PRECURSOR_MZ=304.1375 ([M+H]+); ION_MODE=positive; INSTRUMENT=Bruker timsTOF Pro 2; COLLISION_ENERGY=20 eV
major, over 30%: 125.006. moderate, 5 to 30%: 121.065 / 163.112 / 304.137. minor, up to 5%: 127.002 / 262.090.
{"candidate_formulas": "C17H21NO2S (+3.0 ppm), C14H20ClF2N3 (-3.8 ppm), C11H23F2NO4S (-4.5 ppm); 32 CHNOPSFCl formulas within 10 ppm", "formula": "C17H21NO2S", "fragments": "163.112 C11H15O+, 125.006 C6H5OS+, 121.065 C8H9O+", "smiles": "Cc1ccc(C(=O)NCCc2ccc(OC(C)C)cc2)s1"}
